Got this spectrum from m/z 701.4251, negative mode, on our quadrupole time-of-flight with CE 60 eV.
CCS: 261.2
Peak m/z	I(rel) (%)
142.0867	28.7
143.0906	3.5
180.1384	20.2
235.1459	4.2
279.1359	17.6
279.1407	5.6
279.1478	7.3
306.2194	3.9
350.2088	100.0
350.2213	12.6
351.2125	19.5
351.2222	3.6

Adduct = [2M-H]-
Formula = C18H29N3O4
Rdbe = 6
Smiles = O=C(NC1(C(=O)O)CCCCC1)C1CCCN(C(=O)N2CCCC2)C1
Name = 1-[1-(pyrrolidine-1-carbonyl)piperidine-3-amido]cyclohexane-1-carboxylic acid
